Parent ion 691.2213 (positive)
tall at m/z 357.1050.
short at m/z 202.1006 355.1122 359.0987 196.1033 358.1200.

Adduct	[2M+Na]+
Formula	C17H19FN2O2S
Instrument	Bruker timsTOF Pro 2
Collision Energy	20/40/60 eV combined
Ccs	257.2
